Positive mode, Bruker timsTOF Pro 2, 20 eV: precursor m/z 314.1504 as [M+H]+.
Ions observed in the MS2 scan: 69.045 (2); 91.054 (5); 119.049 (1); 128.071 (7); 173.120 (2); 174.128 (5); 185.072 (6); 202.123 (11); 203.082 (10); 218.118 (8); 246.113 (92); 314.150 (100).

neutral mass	313.1426
precursor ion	C17H20N3O3+
fragments	246.113 C14H16NO3+, 218.118 C13H16NO2+, 202.123 C13H16NO+, 185.072 C11H9N2O+, 128.071 C6H10NO2+
diagnostic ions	91.054 = benzyl/tropylium
formula	C17H19N3O3
rdbe	10
groups	carboxylic acid; amide; benzene ring; piperidine; imidazole
smiles	O=C(O)C1CCCCN1C(=O)c1ccc(Cn2ccnc2)cc1
